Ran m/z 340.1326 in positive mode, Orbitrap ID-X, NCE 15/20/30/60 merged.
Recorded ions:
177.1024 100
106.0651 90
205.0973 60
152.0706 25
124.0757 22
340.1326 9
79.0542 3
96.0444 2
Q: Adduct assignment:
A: [M+H]+
Q: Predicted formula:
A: C15H21N3O4S
Q: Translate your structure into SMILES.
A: CCc1cccnc1C(=O)NC(C)C(=O)N1CCS(=O)(=O)CC1
